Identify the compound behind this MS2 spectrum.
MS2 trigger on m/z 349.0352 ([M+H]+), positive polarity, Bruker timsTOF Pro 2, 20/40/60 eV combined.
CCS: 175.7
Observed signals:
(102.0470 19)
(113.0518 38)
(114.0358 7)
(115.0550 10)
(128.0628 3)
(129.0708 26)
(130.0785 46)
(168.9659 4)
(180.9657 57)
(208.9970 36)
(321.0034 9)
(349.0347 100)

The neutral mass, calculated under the [M+H]+ assumption, is 349.0352 - 1.0073 = 348.0279 Da.
The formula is C16H14BrFN2O (+1.6 ppm, RDBE 10).
Fragments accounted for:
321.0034 C14H11BrFN2O+, loss of ethylene (C2H4)
113.0518 C5H6FN2+, loss of C11H9BrO
Substructure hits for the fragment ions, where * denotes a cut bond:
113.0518 *Nc1ccncc1F
ID: O=C(Nc1ccncc1F)C1(c2ccc(Br)cc2)CCC1  FORMULA: C16H14BrFN2O
Heads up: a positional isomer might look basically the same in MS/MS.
